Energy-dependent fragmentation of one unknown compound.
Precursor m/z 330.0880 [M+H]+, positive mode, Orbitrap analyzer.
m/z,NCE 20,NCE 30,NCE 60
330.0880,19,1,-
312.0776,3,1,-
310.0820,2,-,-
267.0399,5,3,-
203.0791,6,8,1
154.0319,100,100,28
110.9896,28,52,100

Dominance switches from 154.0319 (C7H8NOS+) to 110.9896 (C5H3OS+) across the collision energy range.
FRAGMENTS	154.0319 C7H8NOS+; 110.9896 C5H3OS+
FORMULA	C14H14F3N3OS
SMILES	N(CCn1nc(C(F)(F)F)cc1C1CC1)C(=O)c1ccsc1
